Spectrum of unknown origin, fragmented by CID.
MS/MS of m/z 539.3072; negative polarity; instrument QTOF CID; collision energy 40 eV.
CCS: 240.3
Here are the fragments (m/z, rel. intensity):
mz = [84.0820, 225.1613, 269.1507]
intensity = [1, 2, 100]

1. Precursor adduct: [2M-H]-
2. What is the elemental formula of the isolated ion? C26H43N4O8-
3. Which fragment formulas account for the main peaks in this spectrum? 269.1507 C13H21N2O4-
4. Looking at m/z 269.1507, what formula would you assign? C13H21N2O4-
5. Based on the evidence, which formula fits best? C13H22N2O4
6. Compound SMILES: CN(C(=O)N1CCC(C(=O)O)CC1)C1CCOCC1
